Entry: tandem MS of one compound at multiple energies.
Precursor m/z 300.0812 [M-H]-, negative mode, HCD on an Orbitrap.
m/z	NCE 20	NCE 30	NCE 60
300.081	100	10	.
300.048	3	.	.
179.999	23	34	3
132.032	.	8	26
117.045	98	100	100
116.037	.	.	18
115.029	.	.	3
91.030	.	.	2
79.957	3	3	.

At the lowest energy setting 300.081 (C15H14N3O2S-) is the base peak; at the highest, 117.045 (C7H5N2-) is.
{"fragments": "179.999 C7H4N2O2S-, 117.045 C7H5N2-, 116.037 C7H4N2-", "formula": "C15H15N3O2S", "smiles": "Cc1ccc(C)c(NS(=O)(=O)c2c[nH]c3ncccc23)c1"}
